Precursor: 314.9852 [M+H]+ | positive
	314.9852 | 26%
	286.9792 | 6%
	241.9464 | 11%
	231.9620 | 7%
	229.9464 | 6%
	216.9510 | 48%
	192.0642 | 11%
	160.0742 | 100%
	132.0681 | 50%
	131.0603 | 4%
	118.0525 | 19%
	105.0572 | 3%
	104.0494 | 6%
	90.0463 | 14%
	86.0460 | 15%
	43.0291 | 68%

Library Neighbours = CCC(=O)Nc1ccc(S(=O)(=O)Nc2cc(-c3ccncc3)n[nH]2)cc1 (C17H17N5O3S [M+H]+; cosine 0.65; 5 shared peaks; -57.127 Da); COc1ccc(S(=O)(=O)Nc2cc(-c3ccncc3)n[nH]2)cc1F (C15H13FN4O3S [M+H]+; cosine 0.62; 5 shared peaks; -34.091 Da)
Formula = C8H7IN6
Fragments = 231.9620 C7H7IN+, 229.9464 C7H5IN+, 104.0494 C7H6N+, 86.0460 CH4N5+
Rdbe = 8
Smiles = Nc1nnnn1N=Cc1cccc(I)c1
Instrument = Orbitrap ID-X
Collision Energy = 20% (normalized)
